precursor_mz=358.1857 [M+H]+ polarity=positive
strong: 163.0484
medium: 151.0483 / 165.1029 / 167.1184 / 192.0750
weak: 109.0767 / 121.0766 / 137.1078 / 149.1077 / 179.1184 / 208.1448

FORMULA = C16H22F3N5O
FRAGMENTS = 192.0750 C7H9F3N3+; 167.1184 C9H15N2O+; 163.0484 C6H6F3N2+
SMILES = CCn1nccc1C1OCCC1CNCc1nccn1CC(F)(F)F
INSTRUMENT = Bruker timsTOF Pro 2
COLLISION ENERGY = 40 eV
CCS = 175.3
